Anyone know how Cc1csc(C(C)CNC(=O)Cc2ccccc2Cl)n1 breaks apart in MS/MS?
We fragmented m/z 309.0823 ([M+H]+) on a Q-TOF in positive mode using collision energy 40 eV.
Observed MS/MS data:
[73.011,0.030] [125.016,0.184] [C7H6Cl+] [128.053,0.106] [C6H10NS+] [140.053,1.000] [C7H10NS+]
